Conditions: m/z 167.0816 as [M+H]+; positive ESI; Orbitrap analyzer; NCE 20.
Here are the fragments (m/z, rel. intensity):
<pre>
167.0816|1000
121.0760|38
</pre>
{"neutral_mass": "166.0742", "candidate_formulas": "C8H10N2O2 (+0.6 ppm)", "formula": "C8H10N2O2", "fragments": "121.0760 C7H9N2+", "groups": "carboxylic acid, imidazole", "smiles": "O=C(O)C1CCn2ccnc2C1"}
